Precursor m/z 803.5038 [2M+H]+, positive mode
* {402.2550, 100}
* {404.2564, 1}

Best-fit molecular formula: C23H32FN3O2. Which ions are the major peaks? 402.2550 C23H33FN3O2+. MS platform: Bruker timsTOF Pro 2. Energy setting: 20 eV. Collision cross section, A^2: 283.6.
